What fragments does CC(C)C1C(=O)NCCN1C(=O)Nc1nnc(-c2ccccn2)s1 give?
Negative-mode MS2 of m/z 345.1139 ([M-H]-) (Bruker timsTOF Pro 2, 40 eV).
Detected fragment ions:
mz,intensity,formula
137.018,7,
141.103,7,C7H13N2O-
165.054,3,
166.049,31,
177.024,5,C7H5N4S-
204.011,8,
209.104,100,
286.040,4,C12H8N5O2S-
301.064,3,C13H11N5O2S-
302.061,6,C12H10N6O2S-
345.114,10,C15H17N6O2S-
CCS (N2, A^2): 187.1
